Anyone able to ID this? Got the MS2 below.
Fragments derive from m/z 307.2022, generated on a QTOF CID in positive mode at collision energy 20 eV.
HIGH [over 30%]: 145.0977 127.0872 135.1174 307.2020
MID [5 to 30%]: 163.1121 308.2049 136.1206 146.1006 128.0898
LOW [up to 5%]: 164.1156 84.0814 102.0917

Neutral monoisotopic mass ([M+H]+): 307.2022 - 1.0073 = 306.1949 Da
We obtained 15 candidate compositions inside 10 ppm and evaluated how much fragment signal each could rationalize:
C14H27FN2O4 -1.8 ppm, 59%
C17H26N2O3 +1.9 ppm, 88%
C11H27N6O2P +5.3 ppm, 81%
C10H23FN8O2 +6.9 ppm, 87%
C14H30N2O3S -9.1 ppm, 62%
Highest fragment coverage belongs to C17H26N2O3, which deviates by +1.9 ppm and has RDBE 6.
Annotated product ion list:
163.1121 C11H15O+, loss of C6H12N2O2
145.0977 C6H13N2O2+, loss of C11H14O
135.1174 C10H15+, loss of C7H12N2O3
127.0872 C6H11N2O+, loss of C11H16O2
Record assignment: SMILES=C1CCN(C(N)=O)C1COC(=O)C1C2CC3CC(C2)CC1C3; formula=C17H26N2O3
